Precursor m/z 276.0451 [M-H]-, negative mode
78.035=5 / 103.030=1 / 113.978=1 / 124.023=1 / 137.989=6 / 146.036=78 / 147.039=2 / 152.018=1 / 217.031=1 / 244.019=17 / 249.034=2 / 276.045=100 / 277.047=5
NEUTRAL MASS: 277.0521
CANDIDATE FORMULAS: C12H11N3O3S (+1.0 ppm), C12H9ClFN5 (-2.4 ppm), C12H14ClF2NS (+7.3 ppm), C7H17FNO5PS (-9.1 ppm); 46 CHNOPSFCl formulas within 10 ppm
FORMULA: C12H11N3O3S
FRAGMENTS: 244.019 C11H6N3O2S-; 137.989 C5H2N2OS-; 78.035 C5H4N-
GROUPS: ester, amide, methoxy, pyridine, thiazole
SMILES: COC(=O)Cc1csc(NC(=O)c2ccncc2)n1
INSTRUMENT: Bruker timsTOF Pro 2
COLLISION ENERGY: stepped 20/40/60 eV
CCS: 164.8
